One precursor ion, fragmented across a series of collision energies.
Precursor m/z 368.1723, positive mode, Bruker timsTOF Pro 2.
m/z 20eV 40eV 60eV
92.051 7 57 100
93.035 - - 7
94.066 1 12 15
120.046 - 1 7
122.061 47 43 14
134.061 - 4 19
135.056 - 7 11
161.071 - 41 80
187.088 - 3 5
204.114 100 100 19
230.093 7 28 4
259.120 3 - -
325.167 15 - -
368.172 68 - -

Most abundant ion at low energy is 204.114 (C11H14N3O+); at high energy it is 92.051 (C6H6N+).
Adduct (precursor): [M+H]+. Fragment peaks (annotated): 230.093 C12H12N3O2+; 204.114 C11H14N3O+; 161.071 C9H9N2O+; 135.056 C7H7N2O+; 122.061 C7H8NO+; 94.066 C6H8N+; 92.051 C6H6N+. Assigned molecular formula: C19H21N5O3. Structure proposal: COc1ncccc1CNC(=O)N1CCN(c2nc3ccccc3o2)CC1.
